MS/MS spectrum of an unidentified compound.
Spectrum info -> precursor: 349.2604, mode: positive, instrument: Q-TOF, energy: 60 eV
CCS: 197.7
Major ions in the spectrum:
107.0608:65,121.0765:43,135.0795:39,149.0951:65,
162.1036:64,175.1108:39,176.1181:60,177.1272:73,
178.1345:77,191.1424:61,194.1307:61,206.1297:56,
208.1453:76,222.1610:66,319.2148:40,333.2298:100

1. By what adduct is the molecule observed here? [M+H]+
2. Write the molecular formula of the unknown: C19H32N4O2
3. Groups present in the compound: methoxy; tertiary amine; aniline nitrogen; piperazine; pyrimidine
4. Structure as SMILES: COCc1cc(N2CCN(CC3CCOC3)CC2)nc(C(C)(C)C)n1
